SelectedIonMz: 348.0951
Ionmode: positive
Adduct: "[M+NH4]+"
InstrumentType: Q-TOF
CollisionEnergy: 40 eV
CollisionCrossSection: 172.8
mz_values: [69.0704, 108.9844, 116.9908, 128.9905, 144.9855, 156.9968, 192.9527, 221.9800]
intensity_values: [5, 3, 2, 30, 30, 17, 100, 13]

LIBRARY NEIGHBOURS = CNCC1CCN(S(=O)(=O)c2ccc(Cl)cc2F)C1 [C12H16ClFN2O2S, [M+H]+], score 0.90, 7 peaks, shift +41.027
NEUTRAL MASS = 330.0605
FORMULA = C14H16ClFN2O2S
PRECURSOR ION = C14H20ClFN3O2S+
FRAGMENTS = 221.9800 C7H6ClFNO2S+, 192.9527 C6H3ClFO2S+, 128.9905 C6H3ClF+, 108.9844 C6H2Cl+, 69.0704 C5H9+
SMILES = CC(C1CC1)N(CCC#N)S(=O)(=O)c1ccc(F)cc1Cl
